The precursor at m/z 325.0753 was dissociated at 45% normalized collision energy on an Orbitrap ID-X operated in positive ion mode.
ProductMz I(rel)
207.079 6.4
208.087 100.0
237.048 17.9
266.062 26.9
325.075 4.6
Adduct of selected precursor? [M+H]+
Based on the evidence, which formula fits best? C16H12N4O2S
Give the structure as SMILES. O=C(O)CSc1nnc2n(-c3ccccc3)c3ccccc3n12
Proposed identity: [(9-Phenyl-9H-[1,2,4]triazolo[4,3-a]benzimidazol-3-yl)thio]acetic acid
